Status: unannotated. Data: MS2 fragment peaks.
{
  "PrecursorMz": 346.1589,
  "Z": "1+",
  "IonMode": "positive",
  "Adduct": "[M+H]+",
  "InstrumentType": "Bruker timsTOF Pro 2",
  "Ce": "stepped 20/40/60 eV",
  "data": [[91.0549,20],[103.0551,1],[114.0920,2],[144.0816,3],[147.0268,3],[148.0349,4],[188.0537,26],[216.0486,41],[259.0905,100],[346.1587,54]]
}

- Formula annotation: C18H23N3O2S
- Structure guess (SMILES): Cc1nc(Cc2ccccc2)sc1C(=O)NCCN1CCOCC1
